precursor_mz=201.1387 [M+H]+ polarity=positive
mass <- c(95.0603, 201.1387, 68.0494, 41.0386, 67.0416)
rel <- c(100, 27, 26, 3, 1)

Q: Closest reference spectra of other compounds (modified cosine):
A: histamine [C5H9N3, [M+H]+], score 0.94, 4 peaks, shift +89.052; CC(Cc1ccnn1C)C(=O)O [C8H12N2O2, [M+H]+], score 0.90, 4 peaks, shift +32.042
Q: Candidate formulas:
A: C13H16N2 (+0.4 ppm)
Q: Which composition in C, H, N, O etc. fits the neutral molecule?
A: C13H16N2
Q: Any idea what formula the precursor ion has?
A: C13H17N2+
Q: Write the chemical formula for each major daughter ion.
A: 95.0603 C5H7N2+
Q: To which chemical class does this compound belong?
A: Benzene and substituted derivatives / Xylenes
Q: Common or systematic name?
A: 4-[(1S)-1-(2,3-dimethylphenyl)ethyl]-1H-imidazole
Q: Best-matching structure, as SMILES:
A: Cc1cccc(C(C)c2cnc[nH]2)c1C
Q: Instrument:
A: Orbitrap ID-X
Q: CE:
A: stepped or merged NCE 20/30/60
